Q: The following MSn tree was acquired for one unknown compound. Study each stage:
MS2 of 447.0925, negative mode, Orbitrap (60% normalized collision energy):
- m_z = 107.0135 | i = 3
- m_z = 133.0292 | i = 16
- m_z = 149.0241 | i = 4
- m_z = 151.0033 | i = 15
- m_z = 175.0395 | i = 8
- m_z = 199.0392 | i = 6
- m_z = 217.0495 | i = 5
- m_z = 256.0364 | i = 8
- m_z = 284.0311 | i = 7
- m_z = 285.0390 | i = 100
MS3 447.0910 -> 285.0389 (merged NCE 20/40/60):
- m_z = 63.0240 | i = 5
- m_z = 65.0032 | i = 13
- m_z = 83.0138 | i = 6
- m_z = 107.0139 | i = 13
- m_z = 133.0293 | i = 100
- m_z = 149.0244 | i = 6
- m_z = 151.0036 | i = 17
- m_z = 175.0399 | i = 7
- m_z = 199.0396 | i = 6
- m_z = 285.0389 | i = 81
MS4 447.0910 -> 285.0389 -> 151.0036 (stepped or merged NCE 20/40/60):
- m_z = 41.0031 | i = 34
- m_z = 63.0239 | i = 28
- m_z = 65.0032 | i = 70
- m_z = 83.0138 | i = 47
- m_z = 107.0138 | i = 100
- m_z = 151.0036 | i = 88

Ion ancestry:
C21H19O11- -(C6H10O5)-> C15H9O6-
- Anyone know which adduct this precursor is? [M-H]-
- From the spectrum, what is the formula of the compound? C21H20O11
- Compound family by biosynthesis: Shikimates and Phenylpropanoids / Flavonoids
- Exam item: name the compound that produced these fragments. luteolin-4'-o-glucoside
- Best-matching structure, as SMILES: O=c1cc(-c2ccc(OC3OC(CO)C(O)C(O)C3O)c(O)c2)oc2cc(O)cc(O)c12
- Natural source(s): Punica granatum, Pseudognaphalium affine, Phillyrea latifolia, among others
